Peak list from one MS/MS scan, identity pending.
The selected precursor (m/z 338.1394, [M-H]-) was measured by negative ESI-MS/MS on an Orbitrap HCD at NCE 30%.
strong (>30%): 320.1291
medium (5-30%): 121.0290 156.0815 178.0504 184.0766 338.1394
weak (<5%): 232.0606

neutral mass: 339.1471
precursor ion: C20H20NO4-
fragments: 320.1291 C20H18NO3-; 184.0766 C12H10NO-; 178.0504 C9H8NO3-; 156.0815 C11H10N-; 121.0290 C7H5O2-
neutral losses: H2O (water) to 320.1291
formula: C20H21NO4
rdbe: 11
groups: ester; amide; alcohol; methoxy; benzene ring
smiles: COC(=O)c1ccc(C(=O)NCC2(O)CCc3ccccc3C2)cc1
